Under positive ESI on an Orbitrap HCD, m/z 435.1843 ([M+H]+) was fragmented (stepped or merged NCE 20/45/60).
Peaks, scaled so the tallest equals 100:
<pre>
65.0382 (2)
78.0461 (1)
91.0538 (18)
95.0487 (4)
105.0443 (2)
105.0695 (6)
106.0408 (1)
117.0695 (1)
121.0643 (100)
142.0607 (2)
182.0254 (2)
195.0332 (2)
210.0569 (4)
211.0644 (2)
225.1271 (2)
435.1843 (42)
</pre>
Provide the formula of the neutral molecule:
C24H26N4O2S
Elucidated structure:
CCn1nc(C)c2nc(SCc3cccc(OC)c3)n(CCc3ccccc3)c(=O)c21
